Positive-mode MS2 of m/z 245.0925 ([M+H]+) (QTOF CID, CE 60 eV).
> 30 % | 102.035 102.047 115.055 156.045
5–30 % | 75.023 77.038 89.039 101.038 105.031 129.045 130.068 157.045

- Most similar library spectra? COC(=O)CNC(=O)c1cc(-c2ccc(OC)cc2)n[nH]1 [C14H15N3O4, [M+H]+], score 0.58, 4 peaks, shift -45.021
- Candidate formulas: C13H12N2O3 (+1.8 ppm), C12H17ClO3 (-5.7 ppm), C5H17ClN6OS (-8.5 ppm), C8H18FO5P (-9.7 ppm); 21 CHNOPSFCl formulas within 10 ppm
- Proposed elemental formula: C13H12N2O3
- Assigned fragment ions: 101.038 C8H5+, 89.039 C7H5+, 77.038 C6H5+
- Can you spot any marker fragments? 77.038 = phenyl
- Substructure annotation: methoxy; benzene ring; furan
- Please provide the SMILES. C(Cc1nc(-c2cc3ccccc3o2)no1)OC
